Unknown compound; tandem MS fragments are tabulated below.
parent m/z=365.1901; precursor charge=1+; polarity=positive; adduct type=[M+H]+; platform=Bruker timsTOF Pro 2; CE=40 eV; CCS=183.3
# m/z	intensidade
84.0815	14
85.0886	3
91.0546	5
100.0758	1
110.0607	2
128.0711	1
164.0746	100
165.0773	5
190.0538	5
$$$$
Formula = C19H28N2O3S
Smiles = C(c1ccccc1)C1CCC(NC(=O)N2CCC(CS(C)(=O)=O)C2)C1
Name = N-(3-benzylcyclopentyl)-3-(methanesulfonylmethyl)pyrrolidine-1-carboxamide
